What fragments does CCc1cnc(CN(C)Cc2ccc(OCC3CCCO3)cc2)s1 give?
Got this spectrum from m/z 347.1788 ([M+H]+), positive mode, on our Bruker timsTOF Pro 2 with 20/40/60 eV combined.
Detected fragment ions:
low abundance (up to 5%): [347.180]
abundant (over 30%): [85.066 107.050 191.107]
